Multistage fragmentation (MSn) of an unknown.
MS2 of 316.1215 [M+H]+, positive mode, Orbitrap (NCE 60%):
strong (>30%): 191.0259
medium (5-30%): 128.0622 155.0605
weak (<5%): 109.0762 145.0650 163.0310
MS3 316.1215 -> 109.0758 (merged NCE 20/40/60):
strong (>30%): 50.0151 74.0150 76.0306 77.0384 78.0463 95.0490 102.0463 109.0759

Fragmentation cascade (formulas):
C17H19ClN3O+ -(C11H10ClNO)-> C6H9N2+
Deduce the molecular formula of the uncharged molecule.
C17H18ClN3O
Into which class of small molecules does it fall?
Halobenzenes
Any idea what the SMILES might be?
Clc1cccc(-c2ccc(CNCCCn3ccnc3)o2)c1
